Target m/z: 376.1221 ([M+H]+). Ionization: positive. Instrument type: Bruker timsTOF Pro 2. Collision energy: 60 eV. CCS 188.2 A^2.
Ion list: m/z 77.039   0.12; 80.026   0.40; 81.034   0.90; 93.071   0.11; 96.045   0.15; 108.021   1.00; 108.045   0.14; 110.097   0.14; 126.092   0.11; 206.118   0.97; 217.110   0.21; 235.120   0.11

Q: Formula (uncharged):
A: C19H21NO5S
Q: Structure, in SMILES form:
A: O=C(c1ccc(CS(=O)(=O)c2ccccc2)o1)N1CC2CCC(O)C2C1
